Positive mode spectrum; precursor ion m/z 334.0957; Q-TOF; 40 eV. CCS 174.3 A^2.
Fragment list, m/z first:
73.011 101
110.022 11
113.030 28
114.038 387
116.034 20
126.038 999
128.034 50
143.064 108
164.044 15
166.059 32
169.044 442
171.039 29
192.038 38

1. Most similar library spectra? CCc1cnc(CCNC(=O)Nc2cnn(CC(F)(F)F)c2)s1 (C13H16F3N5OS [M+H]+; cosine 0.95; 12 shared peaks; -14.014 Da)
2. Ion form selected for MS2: [M+H]+
3. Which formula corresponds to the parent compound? C12H14F3N5OS
4. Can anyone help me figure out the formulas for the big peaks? 192.038 C6H5F3N3O+; 169.044 C7H9N2OS+; 166.059 C5H7F3N3+; 126.038 C6H8NS+; 114.038 C5H8NS+
5. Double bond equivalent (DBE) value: 7
6. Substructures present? urea; pyrazole; thiazole; trifluoromethyl
7. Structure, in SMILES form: Cc1cnc(CCNC(=O)Nc2cnn(CC(F)(F)F)c2)s1
